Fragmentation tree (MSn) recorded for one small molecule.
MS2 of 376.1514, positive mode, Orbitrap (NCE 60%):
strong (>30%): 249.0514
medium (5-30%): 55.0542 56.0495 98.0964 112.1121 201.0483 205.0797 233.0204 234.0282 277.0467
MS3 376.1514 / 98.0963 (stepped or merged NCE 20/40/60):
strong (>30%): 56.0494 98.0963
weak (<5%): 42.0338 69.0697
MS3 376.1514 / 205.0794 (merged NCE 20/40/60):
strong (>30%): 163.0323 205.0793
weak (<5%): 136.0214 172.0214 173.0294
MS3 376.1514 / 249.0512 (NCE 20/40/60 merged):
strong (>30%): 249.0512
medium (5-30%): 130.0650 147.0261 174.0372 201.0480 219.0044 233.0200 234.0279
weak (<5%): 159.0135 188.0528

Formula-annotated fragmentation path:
C19H26N3OS2+, minus C13H14N2OS2 gives C6H12N+
C19H26N3OS2+, minus C8H13NOS gives C11H13N2S+
C19H26N3OS2+, minus C7H13NO gives C12H13N2S2+
Precursor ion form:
[M+H]+
Q: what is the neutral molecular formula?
C19H25N3OS2
What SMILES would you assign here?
C1CC(C)CCN1C(=O)CSc1ncnc2sc3c(c12)CCC(C)C3
